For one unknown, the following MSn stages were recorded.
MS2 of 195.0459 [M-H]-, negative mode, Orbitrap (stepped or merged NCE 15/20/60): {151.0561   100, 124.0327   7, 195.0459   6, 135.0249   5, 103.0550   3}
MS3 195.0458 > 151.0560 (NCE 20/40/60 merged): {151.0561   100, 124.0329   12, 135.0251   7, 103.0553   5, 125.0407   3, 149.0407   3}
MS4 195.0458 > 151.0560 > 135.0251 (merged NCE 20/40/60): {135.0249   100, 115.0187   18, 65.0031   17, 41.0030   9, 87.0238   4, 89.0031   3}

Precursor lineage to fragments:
C10H8FO3- -(CO2)-> C9H8FO- -(CH4)-> C8H4FO-
Q: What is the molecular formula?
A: C10H9FO3
Q: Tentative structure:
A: O=C(O)C1COc2ccc(F)cc2C1
